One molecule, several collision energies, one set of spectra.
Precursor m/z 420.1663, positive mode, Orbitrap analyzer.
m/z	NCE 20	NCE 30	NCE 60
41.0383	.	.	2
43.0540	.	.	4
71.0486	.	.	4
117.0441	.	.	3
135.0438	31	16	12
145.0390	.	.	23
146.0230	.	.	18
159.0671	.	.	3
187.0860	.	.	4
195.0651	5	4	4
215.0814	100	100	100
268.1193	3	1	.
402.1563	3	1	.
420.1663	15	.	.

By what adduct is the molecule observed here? [M+H]+. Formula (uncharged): C22H21N5O4. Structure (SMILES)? c1cc(OC)ccc1-c1nc(CNC(=O)c2ccc(-c3noc(C(C)C)n3)cc2)no1. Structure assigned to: N-{[5-(4-METHOXYPHENYL)-1,2,4-OXADIAZOL-3-YL]METHYL}-4-[5-(PROPAN-2-YL)-1,2,4-OXADIAZOL-3-YL]BENZAMIDE.
